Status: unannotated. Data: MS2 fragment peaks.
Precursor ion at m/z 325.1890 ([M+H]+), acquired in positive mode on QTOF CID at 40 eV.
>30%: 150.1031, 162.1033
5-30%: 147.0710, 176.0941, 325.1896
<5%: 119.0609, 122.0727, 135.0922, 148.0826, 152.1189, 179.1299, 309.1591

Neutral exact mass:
324.1811
Write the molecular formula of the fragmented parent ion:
C16H21N8+
MS2 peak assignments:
309.1591 C15H17N8+; 179.1299 C9H15N4+; 176.0941 C8H10N5+; 162.1033 C9H12N3+; 152.1189 C8H14N3+; 150.1031 C8H12N3+; 135.0922 C8H11N2+; 119.0609 C7H7N2+
m/z 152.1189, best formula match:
C8H14N3+
Neutral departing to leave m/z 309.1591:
CH4
Neutral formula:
C16H20N8
What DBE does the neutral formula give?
11
Functional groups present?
aniline nitrogen; pyrazole; pyrimidine
Assigned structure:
N1(c2nc(C)nc3c2cnn3C)CCc2ncnc(N(C)C)c2C1
